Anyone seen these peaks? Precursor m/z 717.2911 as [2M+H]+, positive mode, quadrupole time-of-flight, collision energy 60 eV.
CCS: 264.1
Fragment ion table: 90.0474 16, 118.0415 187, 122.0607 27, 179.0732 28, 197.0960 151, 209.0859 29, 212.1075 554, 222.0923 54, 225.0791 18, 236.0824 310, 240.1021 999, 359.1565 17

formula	C21H18N4O2
smiles	COc1ccccc1NC(=O)c1ccc(Cn2nnc3ccccc32)cc1
